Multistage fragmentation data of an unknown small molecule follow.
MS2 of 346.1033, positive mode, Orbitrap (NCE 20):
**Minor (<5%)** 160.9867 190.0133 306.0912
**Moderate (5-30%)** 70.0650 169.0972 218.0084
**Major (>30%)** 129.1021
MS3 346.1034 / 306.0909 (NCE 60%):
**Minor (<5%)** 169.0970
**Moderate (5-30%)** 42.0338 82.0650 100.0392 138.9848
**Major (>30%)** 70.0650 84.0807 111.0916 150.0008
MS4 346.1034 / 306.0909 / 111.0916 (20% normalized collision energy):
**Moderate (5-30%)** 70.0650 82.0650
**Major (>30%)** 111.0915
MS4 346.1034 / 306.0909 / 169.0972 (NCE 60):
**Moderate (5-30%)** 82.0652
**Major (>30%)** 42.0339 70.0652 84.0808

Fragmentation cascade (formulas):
C14H18F2N3O3S+, minus F2H2 gives C14H16N3O3S+, minus C8H5NO3S gives C6H11N2+
C14H18F2N3O3S+, minus F2H2 gives C14H16N3O3S+, minus C6H3NOS gives C8H13N2O2+
Q: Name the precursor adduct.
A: [M+H]+
Q: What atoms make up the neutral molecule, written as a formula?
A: C14H17F2N3O3S
Q: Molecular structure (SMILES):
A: CNC(=O)C1CCCN1C(=O)CNC(=O)c1ccsc1C(F)F
